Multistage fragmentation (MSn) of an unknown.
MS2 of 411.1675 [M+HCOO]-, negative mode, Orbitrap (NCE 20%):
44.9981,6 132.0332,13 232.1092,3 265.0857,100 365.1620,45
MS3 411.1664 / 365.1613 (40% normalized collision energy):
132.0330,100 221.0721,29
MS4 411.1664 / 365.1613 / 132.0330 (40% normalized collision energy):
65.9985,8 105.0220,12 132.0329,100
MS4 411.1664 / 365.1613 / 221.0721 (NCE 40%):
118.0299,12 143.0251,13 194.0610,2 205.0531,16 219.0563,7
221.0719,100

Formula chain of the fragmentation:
C21H23N4O5-, minus CH2O2 gives C20H21N4O3-, minus C13H17N2O2 gives C7H4N2O-
Formula	C20H22N4O3
Smiles	O=C(NCc1ccccc1)Nc1ccc2onc(CN3CCOCC3)c2c1
